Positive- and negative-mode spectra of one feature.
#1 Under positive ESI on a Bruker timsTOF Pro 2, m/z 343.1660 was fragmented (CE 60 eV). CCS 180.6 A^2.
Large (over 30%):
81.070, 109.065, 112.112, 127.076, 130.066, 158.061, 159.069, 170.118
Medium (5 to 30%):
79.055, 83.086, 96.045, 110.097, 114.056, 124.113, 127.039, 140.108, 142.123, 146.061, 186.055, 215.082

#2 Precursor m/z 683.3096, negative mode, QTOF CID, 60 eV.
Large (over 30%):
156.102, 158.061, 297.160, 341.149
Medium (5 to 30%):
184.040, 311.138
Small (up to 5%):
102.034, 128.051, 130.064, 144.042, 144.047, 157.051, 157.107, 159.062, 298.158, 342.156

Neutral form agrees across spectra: 342.1587 from 343.1660 as [M+H]+, 342.1584 from 683.3096 as [2M-H]-.
Q: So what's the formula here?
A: C19H22N2O4
Q: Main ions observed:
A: from the [2M-H]- precursor, 341.149 C19H21N2O4-; 297.160 C18H21N2O2-; 184.040 C11H6NO2-; 158.061 C10H8NO-; 156.102 C8H14NO2-
Q: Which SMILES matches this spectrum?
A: CC(C)C1(C(=O)O)CCN(C(=O)Cn2ccc(=O)c3ccccc32)C1
